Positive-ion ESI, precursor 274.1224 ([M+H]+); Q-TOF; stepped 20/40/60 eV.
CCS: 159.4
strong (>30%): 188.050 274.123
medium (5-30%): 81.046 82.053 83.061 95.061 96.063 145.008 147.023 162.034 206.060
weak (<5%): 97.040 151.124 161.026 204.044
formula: C11H19N3O3S
groups: sulfonamide, morpholine, imidazole
smiles: CCC1(C)COCCN1S(=O)(=O)c1cn(C)cn1
